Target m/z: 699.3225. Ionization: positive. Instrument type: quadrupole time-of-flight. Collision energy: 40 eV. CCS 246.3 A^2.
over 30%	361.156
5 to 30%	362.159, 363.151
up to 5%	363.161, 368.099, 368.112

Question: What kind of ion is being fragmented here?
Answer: [2M+Na]+
Question: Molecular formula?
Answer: C17H26N2O3S
